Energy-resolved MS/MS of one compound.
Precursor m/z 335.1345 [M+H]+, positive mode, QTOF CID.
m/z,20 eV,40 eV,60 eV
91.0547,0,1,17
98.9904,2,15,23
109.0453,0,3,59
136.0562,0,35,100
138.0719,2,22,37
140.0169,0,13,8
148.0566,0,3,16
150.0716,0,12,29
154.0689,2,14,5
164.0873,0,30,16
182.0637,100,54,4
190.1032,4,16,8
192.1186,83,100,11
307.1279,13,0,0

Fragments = 192.1186 C12H15FN+; 190.1032 C12H13FN+; 164.0873 C10H11FN+; 150.0716 C9H9FN+; 148.0566 C9H7FN+; 138.0719 C8H9FN+; 136.0562 C8H7FN+; 109.0453 C7H6F+
Formula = C16H19FN4OS
Name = N-[1-(2-fluoro-5-methylphenyl)piperidin-3-yl]-4-methyl-1,2,3-thiadiazole-5-carboxamide
Smiles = Cc1ccc(F)c(N2CCCC(NC(=O)c3snnc3C)C2)c1
